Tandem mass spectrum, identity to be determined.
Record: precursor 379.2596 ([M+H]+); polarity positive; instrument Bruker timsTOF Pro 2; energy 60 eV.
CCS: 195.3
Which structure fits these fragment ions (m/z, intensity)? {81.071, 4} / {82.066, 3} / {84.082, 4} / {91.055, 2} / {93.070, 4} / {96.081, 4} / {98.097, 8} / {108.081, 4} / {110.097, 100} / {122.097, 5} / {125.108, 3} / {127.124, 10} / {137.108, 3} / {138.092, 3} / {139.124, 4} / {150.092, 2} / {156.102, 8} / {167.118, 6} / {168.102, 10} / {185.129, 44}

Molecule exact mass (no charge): 378.2519
State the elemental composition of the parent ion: C21H35N2O4+
Note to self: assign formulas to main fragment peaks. 185.129 C9H17N2O2+; 127.124 C7H15N2+; 110.097 C7H12N+
Fragment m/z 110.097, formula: C7H12N+
The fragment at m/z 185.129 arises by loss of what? C12H18O2
Substructure-indicative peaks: 84.082 = tetrahydropyridinium (piperidine type)
Assigned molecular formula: C21H34N2O4
Rings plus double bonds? 6
Predicted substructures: amide; piperidine; pyrrolidine
Give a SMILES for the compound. O=C(COC1CCCC1)N1CC2CCCN(C(=O)COC3CCCC3)C2C1
